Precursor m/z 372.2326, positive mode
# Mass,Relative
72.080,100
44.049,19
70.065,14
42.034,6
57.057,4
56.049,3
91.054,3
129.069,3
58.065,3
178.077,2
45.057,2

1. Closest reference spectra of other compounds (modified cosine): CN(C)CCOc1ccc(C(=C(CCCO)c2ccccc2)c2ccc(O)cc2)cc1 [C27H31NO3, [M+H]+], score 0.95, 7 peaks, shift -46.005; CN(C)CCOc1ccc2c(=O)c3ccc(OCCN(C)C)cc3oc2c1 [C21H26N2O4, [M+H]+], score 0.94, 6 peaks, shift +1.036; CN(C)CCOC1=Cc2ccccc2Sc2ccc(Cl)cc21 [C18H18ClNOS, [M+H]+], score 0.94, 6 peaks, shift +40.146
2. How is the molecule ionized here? [M+H]+
3. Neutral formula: C26H29NO
4. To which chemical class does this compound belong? Phenylpropanoids and polyketides > Stilbenes
5. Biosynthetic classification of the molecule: Shikimates and Phenylpropanoids; Flavonoids; Chalcones
6. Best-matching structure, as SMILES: c1cccc(C(=C(CC)c2ccccc2)c2ccc(OCCN(C)C)cc2)c1
7. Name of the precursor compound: tamoxifen
8. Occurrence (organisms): Streptomyces nigra, Aspergillus sclerotiorum
9. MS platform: Orbitrap ID-X
10. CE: NCE 60%
